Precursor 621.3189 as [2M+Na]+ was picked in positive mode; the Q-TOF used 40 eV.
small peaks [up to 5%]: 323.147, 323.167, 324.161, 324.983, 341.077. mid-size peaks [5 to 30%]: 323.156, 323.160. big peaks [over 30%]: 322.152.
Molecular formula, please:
C17H21N3O2
Which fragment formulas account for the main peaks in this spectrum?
322.152 C17H21N3NaO2+
